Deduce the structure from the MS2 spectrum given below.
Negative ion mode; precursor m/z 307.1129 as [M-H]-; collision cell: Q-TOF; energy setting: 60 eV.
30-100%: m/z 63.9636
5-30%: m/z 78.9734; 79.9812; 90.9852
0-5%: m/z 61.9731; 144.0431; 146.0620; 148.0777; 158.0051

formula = C15H20N2O3S
smiles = CC(C)(C#N)CCS(=O)(=O)NC1c2ccccc2CC1O
name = 3-cyano-N-[(1S,2R)-2-hydroxy-2,3-dihydro-1H-inden-1-yl]-3,3-dimethylpropane-1-sulfonamide
